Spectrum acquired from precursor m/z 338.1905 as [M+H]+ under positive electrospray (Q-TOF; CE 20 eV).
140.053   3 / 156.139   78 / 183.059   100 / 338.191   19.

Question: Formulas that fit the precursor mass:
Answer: C17H27N3O2S (+2.4 ppm), C16H32ClNO2S (-3.0 ppm), C14H31N3O2S2 (-7.5 ppm), C17H24FN3O3 (+9.1 ppm); 30 CHNOPSFCl formulas within 10 ppm
Question: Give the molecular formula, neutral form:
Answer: C17H27N3O2S
Question: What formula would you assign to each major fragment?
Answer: 183.059 C8H11N2OS+; 156.139 C9H18NO+
Question: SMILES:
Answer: CCc1cnc(CCNC(=O)N2CCC(C3CCCO3)CC2)s1
